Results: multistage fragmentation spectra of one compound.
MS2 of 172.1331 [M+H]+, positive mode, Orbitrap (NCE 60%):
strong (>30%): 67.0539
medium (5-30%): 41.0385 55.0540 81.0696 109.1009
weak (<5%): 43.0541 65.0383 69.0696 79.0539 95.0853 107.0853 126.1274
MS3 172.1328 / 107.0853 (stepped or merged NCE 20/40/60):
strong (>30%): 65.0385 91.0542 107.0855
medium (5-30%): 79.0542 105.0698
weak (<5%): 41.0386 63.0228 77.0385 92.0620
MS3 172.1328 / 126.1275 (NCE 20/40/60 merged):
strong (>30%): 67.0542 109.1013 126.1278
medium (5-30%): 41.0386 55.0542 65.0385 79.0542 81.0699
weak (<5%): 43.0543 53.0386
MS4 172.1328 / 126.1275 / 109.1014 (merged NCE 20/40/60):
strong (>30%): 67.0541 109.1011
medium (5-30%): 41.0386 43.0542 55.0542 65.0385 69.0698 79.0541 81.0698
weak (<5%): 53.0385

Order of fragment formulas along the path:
C9H18NO2+, minus CH7NO2 gives C8H11+
C9H18NO2+, minus CH2O2 gives C8H16N+, minus H3N gives C8H13+
FORMULA	C9H17NO2
SMILES	CC1CCCC(C(N)C(=O)O)C1
